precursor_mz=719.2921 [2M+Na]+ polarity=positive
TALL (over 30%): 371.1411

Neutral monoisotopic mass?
348.1508
Identify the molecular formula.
C18H24N2O3S
Instrument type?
Bruker timsTOF Pro 2
Energy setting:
20 eV
Collision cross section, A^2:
263.4
